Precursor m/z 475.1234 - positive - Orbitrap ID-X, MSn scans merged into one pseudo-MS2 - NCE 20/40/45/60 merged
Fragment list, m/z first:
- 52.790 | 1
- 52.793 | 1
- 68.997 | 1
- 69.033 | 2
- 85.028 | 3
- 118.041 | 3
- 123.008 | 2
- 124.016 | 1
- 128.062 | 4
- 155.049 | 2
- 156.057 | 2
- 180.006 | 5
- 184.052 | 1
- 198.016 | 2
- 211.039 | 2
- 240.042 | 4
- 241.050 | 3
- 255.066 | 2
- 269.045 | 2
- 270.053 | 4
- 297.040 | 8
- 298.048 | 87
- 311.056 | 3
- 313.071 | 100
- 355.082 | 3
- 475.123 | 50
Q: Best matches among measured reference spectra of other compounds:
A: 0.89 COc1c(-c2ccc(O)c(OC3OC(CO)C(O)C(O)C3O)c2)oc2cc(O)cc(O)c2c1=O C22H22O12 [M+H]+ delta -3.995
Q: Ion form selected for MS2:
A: [M+H]+
Q: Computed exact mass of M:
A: 474.1162
Q: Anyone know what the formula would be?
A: C23H22O11
Q: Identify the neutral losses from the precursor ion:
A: C6H10O5 (an anhydrohexose) to 313.071
Q: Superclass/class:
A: Phenylpropanoids and polyketides > Isoflavonoids > Isoflavonoid O-glycosides
Q: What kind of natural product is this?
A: Shikimates and Phenylpropanoids; Isoflavonoids; Isoflavones
Q: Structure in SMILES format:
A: COc1c2c(cc3occ(-c4ccc(OC5OC(CO)C(O)C(O)C5O)cc4)c(=O)c13)OCO2
Q: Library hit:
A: 5-Methoxy-4'-(beta-D-glucopyranosyloxy)-6,7-(methylenedioxy)isoflavone
Q: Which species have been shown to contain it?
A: Iris pseudopumila
